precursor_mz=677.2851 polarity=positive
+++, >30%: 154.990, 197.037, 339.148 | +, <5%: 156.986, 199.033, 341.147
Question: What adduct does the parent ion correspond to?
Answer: [2M+H]+
Question: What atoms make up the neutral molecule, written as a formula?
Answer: C17H23ClN2O3
Question: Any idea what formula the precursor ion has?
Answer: C34H47Cl2N4O6+
Question: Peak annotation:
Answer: 339.148 C17H24ClN2O3+, 197.037 C10H10ClO2+, 154.990 C7H4ClO2+
Question: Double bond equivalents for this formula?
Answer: 7
Question: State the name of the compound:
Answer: 1-[2-chloro-4-(propan-2-yloxy)benzoyl]-N,3-dimethylpyrrolidine-3-carboxamide
Question: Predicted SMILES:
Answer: CNC(=O)C1(C)CCN(C(=O)c2ccc(OC(C)C)cc2Cl)C1
Question: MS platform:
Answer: Bruker timsTOF Pro 2
Question: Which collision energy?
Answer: stepped 20/40/60 eV
Question: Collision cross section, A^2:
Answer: 265.6
